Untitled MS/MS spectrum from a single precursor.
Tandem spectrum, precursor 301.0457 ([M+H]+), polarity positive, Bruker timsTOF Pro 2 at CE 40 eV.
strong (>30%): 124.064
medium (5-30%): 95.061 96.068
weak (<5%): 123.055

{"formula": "C12H10F2N2O3S", "groups": "sulfonamide, benzene ring, pyridine, aryl fluoride", "smiles": "Cc1ccc(NS(=O)(=O)c2c(F)cccc2F)c(O)n1"}
